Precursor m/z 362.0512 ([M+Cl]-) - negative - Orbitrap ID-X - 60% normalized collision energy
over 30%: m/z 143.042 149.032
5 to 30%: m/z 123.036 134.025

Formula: C14H12F3N3O3
Groups: amide, benzene ring, pyrazole, trifluoromethyl
Smiles: O1COc2cc(NC(=O)Cn3nc(C(F)(F)F)cc3C)ccc21
